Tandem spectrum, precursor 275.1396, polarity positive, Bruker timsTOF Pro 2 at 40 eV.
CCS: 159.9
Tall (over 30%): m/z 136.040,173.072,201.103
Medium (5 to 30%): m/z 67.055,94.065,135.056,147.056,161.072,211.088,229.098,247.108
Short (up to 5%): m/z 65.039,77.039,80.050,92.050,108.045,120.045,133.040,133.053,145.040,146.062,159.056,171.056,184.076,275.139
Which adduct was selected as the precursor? [M+H]+. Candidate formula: C15H18N2O3. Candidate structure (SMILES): CCOC(=O)C1CCCN(c2nc3ccccc3o2)C1.
